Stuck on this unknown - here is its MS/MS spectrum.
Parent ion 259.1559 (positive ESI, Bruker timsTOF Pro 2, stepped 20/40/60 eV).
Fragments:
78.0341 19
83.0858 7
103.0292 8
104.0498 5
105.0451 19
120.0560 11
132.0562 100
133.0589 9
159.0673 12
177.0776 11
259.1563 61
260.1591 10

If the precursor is [M+H]+, then M = 259.1559 - 1.0073 = 258.1486 Da.
Only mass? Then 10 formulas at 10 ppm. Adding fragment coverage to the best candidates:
C14H18N4O +2.2 ppm, 91%
C11H19FN4O2 -2.2 ppm, 12%
C7H15FN10 +8.2 ppm, 29%
Fragment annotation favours C14H18N4O, with a +2.2 ppm error and RDBE of 8.
Explained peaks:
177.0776 C8H9N4O+, loss of C6H10
159.0673 C8H7N4+, loss of C6H12O
132.0562 C7H6N3+, loss of C7H13NO
120.0560 C6H6N3+, loss of C8H13NO
78.0341 C5H4N+, loss of C9H15N3O
The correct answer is N-[(3-methylcyclobutyl)methyl]-2-{1H-pyrazolo[3,4-b]pyridin-1-yl}acetamide, C14H18N4O, SMILES CC1CC(CNC(=O)Cn2ncc3cccnc32)C1.
